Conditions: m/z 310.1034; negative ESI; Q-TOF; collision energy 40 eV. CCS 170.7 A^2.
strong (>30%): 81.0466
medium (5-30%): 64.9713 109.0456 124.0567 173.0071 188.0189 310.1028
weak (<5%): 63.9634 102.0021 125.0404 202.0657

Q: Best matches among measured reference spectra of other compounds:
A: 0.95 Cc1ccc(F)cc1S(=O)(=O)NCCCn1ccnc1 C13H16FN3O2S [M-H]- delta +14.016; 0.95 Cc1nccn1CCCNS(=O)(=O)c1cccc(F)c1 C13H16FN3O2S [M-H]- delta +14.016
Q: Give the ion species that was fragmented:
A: [M-H]-
Q: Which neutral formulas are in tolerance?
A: C14H18FN3O2S (+1.0 ppm), C16H22ClNOS (-1.2 ppm), C17H17N3OS (+4.6 ppm); 39 CHNOPSFCl formulas within 10 ppm
Q: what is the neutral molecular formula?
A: C14H18FN3O2S
Q: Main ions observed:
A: 188.0189 C7H7FNO2S-, 109.0456 C7H6F-, 64.9713 HO2S-
Q: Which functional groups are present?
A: sulfonamide, benzene ring, imidazole, aryl fluoride
Q: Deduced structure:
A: Cc1ccc(F)cc1S(=O)(=O)NCCCn1ccnc1C
